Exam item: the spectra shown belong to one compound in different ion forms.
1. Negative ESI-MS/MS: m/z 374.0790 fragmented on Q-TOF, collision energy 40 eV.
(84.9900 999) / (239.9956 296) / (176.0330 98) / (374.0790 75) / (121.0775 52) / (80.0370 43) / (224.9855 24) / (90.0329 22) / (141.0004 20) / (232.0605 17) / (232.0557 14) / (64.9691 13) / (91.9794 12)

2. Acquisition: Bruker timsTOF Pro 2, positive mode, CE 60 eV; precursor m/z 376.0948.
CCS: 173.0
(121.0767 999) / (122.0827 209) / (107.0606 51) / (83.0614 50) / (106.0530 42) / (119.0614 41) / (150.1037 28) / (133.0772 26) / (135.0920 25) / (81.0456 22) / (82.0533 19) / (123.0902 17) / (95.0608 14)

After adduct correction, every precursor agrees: 375.0863 from 374.0790 as [M-H]-; 375.0875 from 376.0948 as [M+H]+.
formula	C15H16F3N3O3S
fragments	from the [M+H]+ precursor, 107.0606 C6H7N2+; 106.0530 C6H6N2+; 83.0614 C4H7N2+
smiles	O=S(=O)(NCC1CCn2ccnc2C1)c1ccccc1OC(F)(F)F
